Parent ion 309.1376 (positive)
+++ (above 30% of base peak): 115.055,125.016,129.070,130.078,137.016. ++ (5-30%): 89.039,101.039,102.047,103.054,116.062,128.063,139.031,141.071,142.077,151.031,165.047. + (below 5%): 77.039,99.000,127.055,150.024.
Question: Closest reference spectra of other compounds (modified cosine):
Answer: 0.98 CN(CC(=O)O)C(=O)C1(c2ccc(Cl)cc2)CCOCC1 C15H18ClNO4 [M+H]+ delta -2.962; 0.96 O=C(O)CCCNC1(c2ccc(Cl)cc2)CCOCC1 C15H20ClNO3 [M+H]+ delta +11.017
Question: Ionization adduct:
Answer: [M+H]+
Question: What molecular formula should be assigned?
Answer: C16H21ClN2O2
Question: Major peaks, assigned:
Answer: 137.016 C8H6Cl+; 130.078 C10H10+; 125.016 C7H6Cl+
Question: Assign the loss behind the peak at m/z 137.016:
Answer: C8H16N2O2
Question: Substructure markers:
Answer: 125.016 = chlorobenzyl
Question: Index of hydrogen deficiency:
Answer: 7
Question: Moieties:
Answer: amide; primary amine; benzene ring; pyrrolidine; aryl chloride
Question: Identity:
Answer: (3R)-1-[4-(4-chlorophenyl)oxane-4-carbonyl]pyrrolidin-3-amine
Question: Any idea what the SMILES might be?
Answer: NC1CCN(C(=O)C2(c3ccc(Cl)cc3)CCOCC2)C1
Question: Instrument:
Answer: Bruker timsTOF Pro 2
Question: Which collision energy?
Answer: 60 eV
